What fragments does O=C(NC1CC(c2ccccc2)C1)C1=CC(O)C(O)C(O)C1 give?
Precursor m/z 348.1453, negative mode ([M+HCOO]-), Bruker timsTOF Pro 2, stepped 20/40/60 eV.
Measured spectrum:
284.1289(100) <C17H18NO3->
266.1187(65) <C17H16NO2->
111.0448(38) <C6H7O2->
162.0550(32) <C9H8NO2->
256.1340(20) <C16H18NO2->
258.1143(11) <C15H16NO3->
228.1014(11) <C14H14NO2->
302.1399(10) <C17H20NO4->
CCS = 186.8
